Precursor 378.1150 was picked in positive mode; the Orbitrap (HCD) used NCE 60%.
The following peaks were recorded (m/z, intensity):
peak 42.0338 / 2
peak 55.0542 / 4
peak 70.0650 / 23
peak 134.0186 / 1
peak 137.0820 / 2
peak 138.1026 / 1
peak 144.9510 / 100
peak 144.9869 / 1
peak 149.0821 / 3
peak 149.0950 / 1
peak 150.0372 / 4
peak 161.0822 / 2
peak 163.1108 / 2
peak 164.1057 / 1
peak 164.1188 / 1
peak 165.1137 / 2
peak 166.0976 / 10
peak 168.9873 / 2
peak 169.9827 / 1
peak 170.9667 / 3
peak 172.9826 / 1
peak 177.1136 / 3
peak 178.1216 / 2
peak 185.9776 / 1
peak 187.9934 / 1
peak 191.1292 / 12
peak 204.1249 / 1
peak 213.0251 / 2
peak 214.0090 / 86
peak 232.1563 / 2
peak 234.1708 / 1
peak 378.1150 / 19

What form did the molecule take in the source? [M+H]+. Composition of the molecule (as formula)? C17H20ClN5OS. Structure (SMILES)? CCC1CN2C=NC(N3CCN(C(=O)c4ccc(Cl)s4)CC3)=CC2=N1. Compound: 1-(5-CHLOROTHIOPHENE-2-CARBONYL)-4-{2-ETHYL-2H,3H-IMIDAZO[1,2-C]PYRIMIDIN-7-YL}PIPERAZINE.
